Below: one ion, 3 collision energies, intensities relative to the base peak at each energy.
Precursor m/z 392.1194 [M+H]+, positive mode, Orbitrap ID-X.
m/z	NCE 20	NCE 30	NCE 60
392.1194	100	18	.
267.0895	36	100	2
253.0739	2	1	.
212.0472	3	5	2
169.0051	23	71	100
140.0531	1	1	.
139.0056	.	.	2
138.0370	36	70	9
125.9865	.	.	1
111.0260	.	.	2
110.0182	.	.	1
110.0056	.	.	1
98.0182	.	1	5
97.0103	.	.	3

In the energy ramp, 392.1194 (C19H23ClN3O2S+) starts as the base peak and 169.0051 (C8H6ClO2+) ends as it.
Provide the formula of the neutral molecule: C19H22ClN3O2S
Propose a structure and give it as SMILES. COc1ccc(Cl)cc1C(=O)N1CCN(Cc2nc(C3CC3)cs2)CC1
